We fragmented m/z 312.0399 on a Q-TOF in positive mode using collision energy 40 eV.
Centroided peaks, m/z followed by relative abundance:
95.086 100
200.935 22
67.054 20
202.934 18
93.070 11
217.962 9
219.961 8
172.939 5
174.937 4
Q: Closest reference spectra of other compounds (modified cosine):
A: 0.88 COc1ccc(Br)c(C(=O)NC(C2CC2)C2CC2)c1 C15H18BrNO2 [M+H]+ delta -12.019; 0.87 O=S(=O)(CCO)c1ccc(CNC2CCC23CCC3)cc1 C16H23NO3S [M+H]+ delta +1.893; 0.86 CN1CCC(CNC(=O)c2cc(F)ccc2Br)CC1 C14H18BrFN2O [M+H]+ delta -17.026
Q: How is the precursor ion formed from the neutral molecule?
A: [M+H-H2O]+
Q: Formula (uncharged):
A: C14H17BrFNO2
Q: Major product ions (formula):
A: 217.962 C7H6BrFNO+, 200.935 C7H3BrFO+, 172.939 C6H3BrF+, 95.086 C7H11+, 93.070 C7H9+, 67.054 C5H7+
Q: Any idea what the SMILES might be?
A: CC1(O)CCC(NC(=O)c2ccc(Br)c(F)c2)CC1
Q: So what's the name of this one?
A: 4-bromo-3-fluoro-N-(4-hydroxy-4-methylcyclohexyl)benzamide
